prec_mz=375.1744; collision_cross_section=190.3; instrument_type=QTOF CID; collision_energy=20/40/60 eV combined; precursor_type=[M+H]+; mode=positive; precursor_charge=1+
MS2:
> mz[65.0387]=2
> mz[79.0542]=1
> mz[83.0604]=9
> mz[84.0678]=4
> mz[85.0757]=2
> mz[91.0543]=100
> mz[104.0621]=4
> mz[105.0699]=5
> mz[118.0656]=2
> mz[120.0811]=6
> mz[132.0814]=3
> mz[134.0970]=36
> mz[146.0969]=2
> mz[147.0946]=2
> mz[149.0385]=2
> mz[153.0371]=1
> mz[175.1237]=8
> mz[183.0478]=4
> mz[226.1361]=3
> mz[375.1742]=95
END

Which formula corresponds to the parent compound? C20H26N2O3S. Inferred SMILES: COc1cc(C)c(C)cc1S(=O)(=O)N1CCN(Cc2ccccc2)CC1. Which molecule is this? 1-benzyl-4-(2-methoxy-4,5-dimethylbenzenesulfonyl)piperazine.
